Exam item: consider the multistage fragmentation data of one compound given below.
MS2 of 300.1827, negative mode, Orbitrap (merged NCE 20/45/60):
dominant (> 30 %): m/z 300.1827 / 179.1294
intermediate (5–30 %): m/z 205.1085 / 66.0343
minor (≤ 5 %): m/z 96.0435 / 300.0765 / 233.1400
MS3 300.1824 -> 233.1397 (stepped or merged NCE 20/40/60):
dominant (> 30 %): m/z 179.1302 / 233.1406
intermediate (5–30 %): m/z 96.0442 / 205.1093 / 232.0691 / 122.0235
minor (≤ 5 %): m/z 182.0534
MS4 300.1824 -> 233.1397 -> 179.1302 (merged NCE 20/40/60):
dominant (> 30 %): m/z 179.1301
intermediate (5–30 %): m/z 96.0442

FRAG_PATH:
C16H22N5O- -(C4H5N)-> C12H17N4O- -(C3H2O)-> C9H15N4-
1. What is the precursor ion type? [M-H]-
2. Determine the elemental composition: C16H23N5O
3. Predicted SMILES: CC(C(=O)Nc1n[nH]c(CCC2CCCC2)n1)n1cccc1
